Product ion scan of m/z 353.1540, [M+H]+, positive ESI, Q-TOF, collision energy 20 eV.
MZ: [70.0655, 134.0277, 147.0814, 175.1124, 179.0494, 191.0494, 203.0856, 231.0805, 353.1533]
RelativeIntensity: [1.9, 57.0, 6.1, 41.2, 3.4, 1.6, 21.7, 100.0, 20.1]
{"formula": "C17H24N2O4S", "smiles": "CCOc1ccc(C2CCCN2C(=O)CN2CCCS2(=O)=O)cc1", "name": "2-{2-[2-(4-ethoxyphenyl)pyrrolidin-1-yl]-2-oxoethyl}-1lambda6,2-thiazolidine-1,1-dione"}
